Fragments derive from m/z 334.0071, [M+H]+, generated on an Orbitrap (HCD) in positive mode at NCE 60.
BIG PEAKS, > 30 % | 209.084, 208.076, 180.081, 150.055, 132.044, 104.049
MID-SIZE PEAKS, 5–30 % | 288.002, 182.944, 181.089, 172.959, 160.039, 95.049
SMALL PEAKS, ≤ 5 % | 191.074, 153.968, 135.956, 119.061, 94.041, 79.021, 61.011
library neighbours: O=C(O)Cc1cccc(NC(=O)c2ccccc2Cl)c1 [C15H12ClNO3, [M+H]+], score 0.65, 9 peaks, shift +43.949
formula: C15H12BrNO3
fragments: 209.084 C14H11NO+, 150.055 C8H8NO2+, 132.044 C8H6NO+
smiles: Nc1c(CC(=O)O)cccc1C(=O)c1ccc(Br)cc1
name: Bromfenac
